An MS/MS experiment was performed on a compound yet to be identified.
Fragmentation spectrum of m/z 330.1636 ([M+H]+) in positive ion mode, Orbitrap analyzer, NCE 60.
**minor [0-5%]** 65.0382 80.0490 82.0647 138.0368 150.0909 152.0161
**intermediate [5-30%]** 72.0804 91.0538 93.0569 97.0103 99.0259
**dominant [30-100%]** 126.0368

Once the [M+H]+ adduct is accounted for, M = 330.1636 - 1.0073 = 329.1563 Da.
The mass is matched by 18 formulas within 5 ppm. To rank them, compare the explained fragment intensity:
C18H23N3OS +0.4 ppm, 100%
C15H24FN3O2S -3.0 ppm, 100%
C16H28NO2PS -4.6 ppm, 100%
C15H21F2N3O3 +3.7 ppm, 99%
C13H23F4N3S +4.4 ppm, 88%
While C18H23N3OS and C15H24FN3O2S explain an equal share of the peaks, the assignment goes to C18H23N3OS (+0.4 ppm, RDBE 9).
Fragment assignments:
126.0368 C6H8NS+, loss of C12H16N2O
99.0259 C5H7S+, loss of C13H17N3O
97.0103 C5H5S+, loss of C13H19N3O
93.0569 C6H7N+, loss of C12H17N2OS
91.0538 C7H7+, loss of C11H17N3OS; benzyl/tropylium
72.0804 C4H10N+, loss of C14H14N2OS
Likely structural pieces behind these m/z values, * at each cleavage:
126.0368 *NCC(*)c1ccsc1
99.0259 *C(*)c1ccsc1
97.0103 *C(*)c1ccsc1
91.0538 *Cc1ccccc1
Structure: O=C(NCc1ccccc1)NCC(c1ccsc1)N1CCCC1 (C18H23N3OS).
